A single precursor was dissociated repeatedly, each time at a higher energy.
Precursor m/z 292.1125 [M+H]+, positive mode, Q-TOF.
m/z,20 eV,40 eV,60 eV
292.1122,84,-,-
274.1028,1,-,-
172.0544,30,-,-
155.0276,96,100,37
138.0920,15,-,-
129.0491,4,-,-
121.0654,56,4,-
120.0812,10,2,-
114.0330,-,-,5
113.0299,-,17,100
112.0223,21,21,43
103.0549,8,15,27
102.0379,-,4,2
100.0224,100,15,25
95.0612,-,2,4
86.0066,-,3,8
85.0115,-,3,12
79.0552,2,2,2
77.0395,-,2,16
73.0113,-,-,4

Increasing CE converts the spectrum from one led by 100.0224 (C4H6NS+) to one led by 113.0299 (C5H7NS+).
1. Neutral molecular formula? C14H17N3O2S
2. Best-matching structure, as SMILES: Cc1ncsc1CNC(=O)NC(CO)c1ccccc1
